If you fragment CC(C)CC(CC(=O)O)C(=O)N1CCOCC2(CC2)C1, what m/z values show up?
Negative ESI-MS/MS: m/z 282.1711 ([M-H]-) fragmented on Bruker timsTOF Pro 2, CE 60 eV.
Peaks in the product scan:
69.0337 (6%) [C4H5O-] 81.0218 (9%) [C4H3NO-] 83.0862 (5%) [C6H11-] 92.0514 (4%) [C6H6N-] 98.0008 (100%) [C4H2O3-]
98.0636 (5%) 109.0487 (3%) 109.0656 (12%) [C7H9O-] 111.0817 (35%) [C7H11O-] 127.1142 (12%)
129.0922 (19%) [C7H13O2-] 154.1232 (9%) [C9H16NO-]
CCS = 170.2
